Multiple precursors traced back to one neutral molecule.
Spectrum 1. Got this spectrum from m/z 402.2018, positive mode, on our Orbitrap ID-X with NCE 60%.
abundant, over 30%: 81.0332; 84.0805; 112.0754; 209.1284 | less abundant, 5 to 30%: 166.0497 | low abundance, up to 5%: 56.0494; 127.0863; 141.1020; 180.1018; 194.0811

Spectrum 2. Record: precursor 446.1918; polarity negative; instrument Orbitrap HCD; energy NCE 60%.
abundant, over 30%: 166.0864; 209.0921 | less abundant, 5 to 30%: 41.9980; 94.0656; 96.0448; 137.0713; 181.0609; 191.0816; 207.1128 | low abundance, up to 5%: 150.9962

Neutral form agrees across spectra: 401.1945 from 402.2018 as [M+H]+; 401.1936 from 446.1918 as [M+HCOO]-.
Formula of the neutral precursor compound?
C21H27N3O5
MS2 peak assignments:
from the [M+HCOO]- precursor, 209.0921 C10H13N2O3-, 166.0864 C9H12NO2-, 137.0713 C7H9N2O-, 96.0448 C5H6NO-, 41.9980 CNO-
Report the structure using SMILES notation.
CCOC(=O)c1c(C)[nH]c(C(=O)N2CCCC(C(=O)NCc3ccco3)C2)c1C
Substance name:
ETHYL 5-(3-{[(FURAN-2-YL)METHYL]CARBAMOYL}PIPERIDINE-1-CARBONYL)-2,4-DIMETHYL-1H-PYRROLE-3-CARBOXYLATE
